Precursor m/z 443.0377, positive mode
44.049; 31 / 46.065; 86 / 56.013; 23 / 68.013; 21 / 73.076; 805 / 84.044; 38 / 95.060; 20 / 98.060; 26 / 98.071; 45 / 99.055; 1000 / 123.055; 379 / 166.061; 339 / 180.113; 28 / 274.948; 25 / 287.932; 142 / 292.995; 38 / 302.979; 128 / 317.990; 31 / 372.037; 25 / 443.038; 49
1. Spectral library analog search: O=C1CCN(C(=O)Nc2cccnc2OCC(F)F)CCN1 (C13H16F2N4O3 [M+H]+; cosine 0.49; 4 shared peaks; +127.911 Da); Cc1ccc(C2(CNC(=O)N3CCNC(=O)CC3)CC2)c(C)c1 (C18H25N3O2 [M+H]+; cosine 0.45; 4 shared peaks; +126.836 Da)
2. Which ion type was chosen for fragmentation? [M+H]+
3. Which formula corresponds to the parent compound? C16H16FIN4O2
4. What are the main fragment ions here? 166.061 C7H8N3O2+, 123.055 C6H7N2O+, 73.076 C3H9N2+, 46.065 C2H8N+, 44.049 C2H6N+
5. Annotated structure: Fc1cc(I)ccc1-n1c(N=CN(C)C)cc(=O)n(C2CC2)c1=O
6. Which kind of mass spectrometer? Orbitrap ID-X
7. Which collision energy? 45% (normalized)
